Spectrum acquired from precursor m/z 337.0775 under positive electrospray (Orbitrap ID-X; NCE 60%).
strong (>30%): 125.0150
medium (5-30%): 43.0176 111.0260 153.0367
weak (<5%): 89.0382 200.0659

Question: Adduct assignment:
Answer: [M+H]+
Question: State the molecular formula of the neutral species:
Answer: C16H17ClN2O2S
Question: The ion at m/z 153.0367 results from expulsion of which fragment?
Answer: C8H9ClN2O
Question: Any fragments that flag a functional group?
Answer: 125.0150 = chlorobenzyl
Question: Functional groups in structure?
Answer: ketone, urea, benzene ring, thiophene, aryl chloride
Question: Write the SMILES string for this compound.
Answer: CC(=O)c1ccc(CCNC(=O)NCc2ccc(Cl)cc2)s1
